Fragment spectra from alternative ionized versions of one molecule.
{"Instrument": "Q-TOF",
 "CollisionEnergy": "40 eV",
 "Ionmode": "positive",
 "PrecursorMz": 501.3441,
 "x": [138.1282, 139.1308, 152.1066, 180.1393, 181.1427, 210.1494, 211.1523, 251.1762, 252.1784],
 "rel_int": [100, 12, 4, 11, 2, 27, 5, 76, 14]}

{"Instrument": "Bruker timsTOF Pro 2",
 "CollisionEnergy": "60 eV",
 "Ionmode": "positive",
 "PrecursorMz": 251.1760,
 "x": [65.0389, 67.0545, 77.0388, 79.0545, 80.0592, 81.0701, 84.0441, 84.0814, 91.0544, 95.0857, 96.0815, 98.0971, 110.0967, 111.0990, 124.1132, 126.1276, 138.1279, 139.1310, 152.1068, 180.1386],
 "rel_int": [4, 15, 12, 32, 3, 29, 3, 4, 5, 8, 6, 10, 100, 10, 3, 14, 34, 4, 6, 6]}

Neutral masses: 250.1684 from 501.3441 as [2M+H]+; 250.1687 from 251.1760 as [M+H]+.
formula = C14H22N2O2
fragments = from the [2M+H]+ precursor, 251.1762 C14H23N2O2+, 180.1393 C11H18NO+, 152.1066 C9H14NO+, 138.1282 C9H16N+
smiles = CC(=O)N1CC(C(=O)N2CCC3(CCC3)CC2)C1
name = 1-(3-{7-azaspiro[3.5]nonane-7-carbonyl}azetidin-1-yl)ethan-1-one
